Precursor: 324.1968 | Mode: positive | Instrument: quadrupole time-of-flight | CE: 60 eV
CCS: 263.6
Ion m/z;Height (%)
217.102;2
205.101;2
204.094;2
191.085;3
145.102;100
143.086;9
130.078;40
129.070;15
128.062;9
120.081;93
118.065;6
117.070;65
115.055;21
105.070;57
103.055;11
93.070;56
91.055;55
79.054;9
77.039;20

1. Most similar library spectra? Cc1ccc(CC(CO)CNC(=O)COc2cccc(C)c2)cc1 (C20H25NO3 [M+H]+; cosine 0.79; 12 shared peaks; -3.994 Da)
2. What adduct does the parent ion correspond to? [M+H]+
3. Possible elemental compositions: C16H28F3NS (+0.2 ppm), C12H27FN5O2P (+2.7 ppm), C21H25NO2 (+3.1 ppm), C11H29N7S2 (-9.5 ppm); 21 CHNOPSFCl formulas within 10 ppm
4. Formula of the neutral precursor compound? C21H25NO2
5. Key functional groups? amide, methoxy, benzene ring
6. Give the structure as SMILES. COCc1ccccc1CNC(=O)Cc1ccc2c(c1)CCCC2
